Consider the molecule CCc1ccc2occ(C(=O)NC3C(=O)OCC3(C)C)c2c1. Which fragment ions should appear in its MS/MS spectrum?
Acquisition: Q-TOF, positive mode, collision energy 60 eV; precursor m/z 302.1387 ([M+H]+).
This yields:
91.055 : 48 C7H7+
102.047 : 36 C8H6+
115.055 : 80 C9H7+
117.071 : 18 C9H9+
127.055 : 3 C10H7+
130.042 : 85 C9H6O+
158.037 : 17 C10H6O2+
173.060 : 100 C11H9O2+
